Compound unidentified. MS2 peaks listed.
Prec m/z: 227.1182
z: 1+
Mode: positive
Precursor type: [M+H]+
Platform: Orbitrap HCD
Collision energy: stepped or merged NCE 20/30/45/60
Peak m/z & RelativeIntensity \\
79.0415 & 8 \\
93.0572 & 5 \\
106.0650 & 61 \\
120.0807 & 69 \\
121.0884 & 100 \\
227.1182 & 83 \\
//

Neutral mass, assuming [M+H]+: 227.1182 - 1.0073 = 226.1109 Da.
Accurate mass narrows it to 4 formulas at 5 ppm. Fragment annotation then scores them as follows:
C6H16ClFN6 +0.1 ppm, 100%
C14H14N2O +1.4 ppm, 100%
C11H15FN2O2 -3.7 ppm, 100%
C6H18N4O3S +4.3 ppm, 0%
Fragment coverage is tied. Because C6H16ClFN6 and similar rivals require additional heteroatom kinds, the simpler C14H14N2O is chosen (+1.4 ppm; RDBE 9).
Sub-formulas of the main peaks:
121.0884 C8H11N+, loss of C6H4NO
120.0807 C8H10N+, loss of C6H5NO
106.0650 C7H8N+, loss of C7H7NO
79.0415 C5H5N+, loss of C9H10NO
Structural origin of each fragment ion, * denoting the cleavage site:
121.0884 *C(C)(C)c1cccnc1
120.0807 *C(C)(C)c1cccnc1
The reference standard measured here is metyrapone, C14H14N2O, CC(C)(C(=O)c1cccnc1)c1cccnc1.
Is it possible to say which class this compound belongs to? Organic oxygen compounds > Organooxygen compounds > Carbonyl compounds
